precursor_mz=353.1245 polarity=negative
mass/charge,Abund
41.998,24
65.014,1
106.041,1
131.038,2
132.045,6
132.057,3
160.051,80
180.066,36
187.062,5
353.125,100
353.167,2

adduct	[M-H]-
neutral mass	354.1328
formula	C18H18N4O4
fragments	187.062 C9H7N4O-; 180.066 C9H10NO3-; 160.051 C8H6N3O-; 132.045 C8H6NO-; 41.998 CNO-
diagnostic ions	41.998 = cyanate
smiles	COc1cc(OC)cc(C(=O)N2CCc3nc4cc[nH]n4c(=O)c3C2)c1
name	7-(3,5-dimethoxybenzoyl)-5,6,7,8-tetrahydropyrazolo[1,5-a]pyrido[4,3-d]pyrimidin-9(1H)-one
instrument	Orbitrap ID-X
collision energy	merged NCE 20/45/60
